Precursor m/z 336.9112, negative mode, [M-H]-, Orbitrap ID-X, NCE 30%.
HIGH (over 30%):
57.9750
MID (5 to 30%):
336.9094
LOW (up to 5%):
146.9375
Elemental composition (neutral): C12H7BrN2OS2
Elemental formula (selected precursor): C12H6BrN2OS2-
Rings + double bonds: 10
Any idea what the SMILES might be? Brc1ccc(-c2csc3[nH]c(=S)[nH]c(=O)c23)cc1
